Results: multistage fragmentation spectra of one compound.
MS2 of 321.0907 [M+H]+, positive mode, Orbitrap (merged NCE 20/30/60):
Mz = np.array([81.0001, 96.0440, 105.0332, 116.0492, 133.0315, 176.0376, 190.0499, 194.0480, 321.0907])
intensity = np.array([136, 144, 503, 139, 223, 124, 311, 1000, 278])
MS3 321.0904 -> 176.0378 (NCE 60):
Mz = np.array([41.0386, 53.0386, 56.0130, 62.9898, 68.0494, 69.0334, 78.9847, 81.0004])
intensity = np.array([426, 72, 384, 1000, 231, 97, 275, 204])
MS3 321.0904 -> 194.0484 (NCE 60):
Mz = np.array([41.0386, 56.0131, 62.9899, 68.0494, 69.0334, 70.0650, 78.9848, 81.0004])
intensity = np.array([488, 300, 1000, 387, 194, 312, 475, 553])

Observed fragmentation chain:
C15H17N2O4S+ -(C9H7NO)-> C6H10NO3S+
1. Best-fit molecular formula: C15H16N2O4S
2. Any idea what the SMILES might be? CS(=O)(=O)C1CCN(C(=O)c2cc(-c3ccccc3)on2)C1
